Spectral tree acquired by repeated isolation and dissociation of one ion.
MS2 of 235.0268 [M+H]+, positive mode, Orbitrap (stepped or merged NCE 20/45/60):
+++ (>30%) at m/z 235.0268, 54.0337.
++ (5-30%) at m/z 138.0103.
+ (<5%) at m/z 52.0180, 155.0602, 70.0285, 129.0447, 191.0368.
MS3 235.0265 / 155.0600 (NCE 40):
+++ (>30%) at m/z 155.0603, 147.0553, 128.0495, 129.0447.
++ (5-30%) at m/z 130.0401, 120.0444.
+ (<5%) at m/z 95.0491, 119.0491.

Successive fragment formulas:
C11H8ClN2O2+, minus CHClO2 gives C10H7N2+
Question: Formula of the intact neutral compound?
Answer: C11H7ClN2O2
Question: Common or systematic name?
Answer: 2-(2-CHLOROPHENYL)PYRIMIDINE-5-CARBOXYLIC ACID
Question: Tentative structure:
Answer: O=C(O)c1cnc(-c2ccccc2Cl)nc1
